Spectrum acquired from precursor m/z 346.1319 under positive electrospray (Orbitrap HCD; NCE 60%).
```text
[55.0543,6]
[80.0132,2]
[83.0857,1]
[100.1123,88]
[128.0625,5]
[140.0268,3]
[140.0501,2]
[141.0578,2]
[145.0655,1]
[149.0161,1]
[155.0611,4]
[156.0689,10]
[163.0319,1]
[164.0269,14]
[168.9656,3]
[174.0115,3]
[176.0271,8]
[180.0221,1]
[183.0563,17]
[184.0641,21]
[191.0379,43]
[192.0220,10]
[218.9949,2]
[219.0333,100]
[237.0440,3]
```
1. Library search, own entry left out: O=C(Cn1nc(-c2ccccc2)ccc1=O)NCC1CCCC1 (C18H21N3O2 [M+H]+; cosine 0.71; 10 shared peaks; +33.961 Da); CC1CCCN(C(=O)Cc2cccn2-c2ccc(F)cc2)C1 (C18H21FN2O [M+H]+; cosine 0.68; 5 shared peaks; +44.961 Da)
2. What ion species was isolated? [M+H]+
3. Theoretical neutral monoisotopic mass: 345.1244
4. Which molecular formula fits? C18H20ClN3O2
5. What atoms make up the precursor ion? C18H21ClN3O2+
6. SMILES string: O=C(Cn1nc(-c2ccc(Cl)cc2)ccc1=O)N1CCCCCC1
